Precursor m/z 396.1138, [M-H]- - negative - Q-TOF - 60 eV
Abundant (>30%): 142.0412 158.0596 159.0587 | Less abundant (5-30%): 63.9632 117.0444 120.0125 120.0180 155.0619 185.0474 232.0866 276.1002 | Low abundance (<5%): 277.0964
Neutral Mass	397.1209
Candidate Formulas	C19H19N5O3S (+0.5 ppm), C10H19F4N5O7 (-2.5 ppm), C14H20ClN9OS (+2.7 ppm), C17H16FN9S (-5.7 ppm), C15H20F4N3O3P (+8.1 ppm); 153 CHNOPSFCl formulas within 10 ppm
Formula	C19H19N5O3S
Smiles	Cc1ccc(S(=O)(=O)NC2CC2)cc1C(=O)Nc1ccn(-c2ccncc2)n1
Name	5-(cyclopropylsulfamoyl)-2-methyl-N-[1-(pyridin-4-yl)-1H-pyrazol-3-yl]benzamide
